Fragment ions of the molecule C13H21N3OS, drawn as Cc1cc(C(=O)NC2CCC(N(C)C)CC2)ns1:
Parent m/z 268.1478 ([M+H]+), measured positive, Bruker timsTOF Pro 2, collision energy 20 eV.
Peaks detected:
223.0905	100	C11H15N2OS+
143.0282	51	C5H7N2OS+
126.0019	12	C5H4NOS+
268.1488	8	C13H22N3OS+
81.0705	7	C6H9+
Ion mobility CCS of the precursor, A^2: 173.1
